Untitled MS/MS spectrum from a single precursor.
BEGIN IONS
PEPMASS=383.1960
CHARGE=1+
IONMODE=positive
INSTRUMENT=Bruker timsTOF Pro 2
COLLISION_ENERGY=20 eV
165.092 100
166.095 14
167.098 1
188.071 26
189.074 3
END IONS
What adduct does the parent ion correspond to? [M+H]+
Empirical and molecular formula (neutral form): C22H26N2O4
Structure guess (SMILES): COc1cc(C)c(CN(C)C(=O)c2ccc3c(c2)CCCC(=O)N3)cc1OC
